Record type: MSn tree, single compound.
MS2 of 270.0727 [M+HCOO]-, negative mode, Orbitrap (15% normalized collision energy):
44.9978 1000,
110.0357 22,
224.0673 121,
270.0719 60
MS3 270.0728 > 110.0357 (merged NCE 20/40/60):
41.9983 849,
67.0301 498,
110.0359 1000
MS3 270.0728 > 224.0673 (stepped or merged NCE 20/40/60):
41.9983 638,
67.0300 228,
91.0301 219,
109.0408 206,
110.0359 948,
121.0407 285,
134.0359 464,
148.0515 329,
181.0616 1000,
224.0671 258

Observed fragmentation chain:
C10H12N3O6- -(C6H8O5)-> C4H4N3O-
C10H12N3O6- -(CH2O2)-> C9H10N3O4-
formula	C9H11N3O4
smiles	c1(=N)ccn2c(n1)OC1C(O)C(CO)OC12
name	Ancitabine
